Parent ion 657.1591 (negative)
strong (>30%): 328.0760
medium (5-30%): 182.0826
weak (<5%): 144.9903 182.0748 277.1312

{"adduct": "[2M-H]-", "formula": "C15H17ClFNO4", "fragments": "328.0760 C15H16ClFNO4-; 182.0826 C9H12NO3-", "smiles": "C1CC(C(=O)O)CCN1C(=O)CCOc1ccc(F)cc1Cl", "name": "1-[3-(2-chloro-4-fluorophenoxy)propanoyl]piperidine-4-carboxylic acid", "instrument": "Bruker timsTOF Pro 2", "collision_energy": "20 eV", "ccs": "252.3"}
